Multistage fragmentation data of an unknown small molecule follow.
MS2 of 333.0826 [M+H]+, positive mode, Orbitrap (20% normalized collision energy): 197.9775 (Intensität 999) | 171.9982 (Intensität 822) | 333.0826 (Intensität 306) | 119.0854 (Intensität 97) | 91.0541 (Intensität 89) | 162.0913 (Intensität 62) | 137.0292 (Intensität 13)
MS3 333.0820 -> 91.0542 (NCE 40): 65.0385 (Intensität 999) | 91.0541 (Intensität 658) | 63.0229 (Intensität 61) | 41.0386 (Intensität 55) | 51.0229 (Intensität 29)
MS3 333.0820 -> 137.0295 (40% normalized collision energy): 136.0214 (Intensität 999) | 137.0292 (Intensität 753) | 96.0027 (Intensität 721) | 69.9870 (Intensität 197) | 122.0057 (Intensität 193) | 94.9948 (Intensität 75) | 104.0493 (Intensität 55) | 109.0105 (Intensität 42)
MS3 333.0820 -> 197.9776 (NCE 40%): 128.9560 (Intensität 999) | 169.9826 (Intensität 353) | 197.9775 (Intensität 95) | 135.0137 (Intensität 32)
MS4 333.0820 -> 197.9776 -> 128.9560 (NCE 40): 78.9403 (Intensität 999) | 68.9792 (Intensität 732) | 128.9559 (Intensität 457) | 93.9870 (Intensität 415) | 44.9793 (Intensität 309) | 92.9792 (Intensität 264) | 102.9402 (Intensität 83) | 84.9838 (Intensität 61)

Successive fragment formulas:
C17H18ClN2OS+ -(C10H11ClN2OS)-> C7H7+
C17H18ClN2OS+ -(C10H11ClNO)-> C7H7NS+
C17H18ClN2OS+ -(C9H13N)-> C8H5ClNOS+
FORMULA	C17H17ClN2OS
SMILES	CC(CNC(=O)c1cc2sc(Cl)cc2n1C)c1ccccc1
